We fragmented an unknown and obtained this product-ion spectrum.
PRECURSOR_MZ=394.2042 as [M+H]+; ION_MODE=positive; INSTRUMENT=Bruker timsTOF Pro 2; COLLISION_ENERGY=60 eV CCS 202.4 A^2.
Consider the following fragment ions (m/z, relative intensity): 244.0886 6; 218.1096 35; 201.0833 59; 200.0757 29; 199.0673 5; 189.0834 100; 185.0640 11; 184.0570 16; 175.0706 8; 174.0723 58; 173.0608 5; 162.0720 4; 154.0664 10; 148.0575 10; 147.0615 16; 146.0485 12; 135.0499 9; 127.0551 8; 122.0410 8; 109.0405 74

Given [M+H]+, one obtains M = 394.2042 - 1.0073 = 393.1969 Da.
65 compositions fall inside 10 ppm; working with C22H24FN5O (+1.1 ppm; RDBE 13).
Breaking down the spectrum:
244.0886 C13H11FN3O+, loss of C9H14N2
218.1096 C12H13FN3+, loss of C10H12N2O
201.0833 C12H10FN2+, loss of C10H15N3O
200.0757 C12H9FN2+, loss of C10H16N3O
189.0834 C11H10FN2+, loss of C11H15N3O
185.0640 C12H8FN+, loss of C10H17N4O
184.0570 C12H7FN+, loss of C10H18N4O
174.0723 C11H9FN+, loss of C11H16N4O
109.0405 C5H5N2O+, loss of C17H20FN3
So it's c12ncn(-c3ccc(F)cc3)c1CCN(C(=O)c1cc(C)n(C(C)C3CC3)n1)C2, which fits C22H24FN5O.
